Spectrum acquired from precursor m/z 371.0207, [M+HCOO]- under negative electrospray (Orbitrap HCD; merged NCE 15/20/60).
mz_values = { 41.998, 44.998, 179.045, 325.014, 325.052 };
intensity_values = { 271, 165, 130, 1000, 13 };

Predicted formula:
C14H12Cl2N2O3
Signature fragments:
41.998 = cyanate
Number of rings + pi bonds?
9
Substance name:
N-(2-{[(2,4-dichlorophenyl)carbonyl]amino}ethyl)furan-2-carboxamide
Give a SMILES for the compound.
c1cc(Cl)cc(Cl)c1C(=O)NCCNC(=O)c1ccco1
